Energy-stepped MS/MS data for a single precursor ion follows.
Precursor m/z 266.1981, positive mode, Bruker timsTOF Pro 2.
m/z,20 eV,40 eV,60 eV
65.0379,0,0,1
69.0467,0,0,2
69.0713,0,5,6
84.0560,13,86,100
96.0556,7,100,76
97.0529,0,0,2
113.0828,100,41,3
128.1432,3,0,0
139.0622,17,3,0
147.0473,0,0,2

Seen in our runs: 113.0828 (C4H9N4+) tops the low-energy scan, 84.0560 (C3H6N3+) tops the high-energy scan.
Q: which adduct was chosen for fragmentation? [M+H]+
Note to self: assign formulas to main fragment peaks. 139.0622 C5H7N4O+, 113.0828 C4H9N4+, 96.0556 C4H6N3+, 84.0560 C3H6N3+
Which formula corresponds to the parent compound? C13H23N5O
In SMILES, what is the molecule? CC1CC(C)CC(NC(=O)NCc2ncnn2C)C1
